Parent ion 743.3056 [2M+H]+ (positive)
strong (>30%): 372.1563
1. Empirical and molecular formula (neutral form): C19H21N3O5
2. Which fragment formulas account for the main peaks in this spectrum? 372.1563 C19H22N3O5+
3. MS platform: Bruker timsTOF Pro 2
4. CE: 20 eV
5. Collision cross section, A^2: 253.3
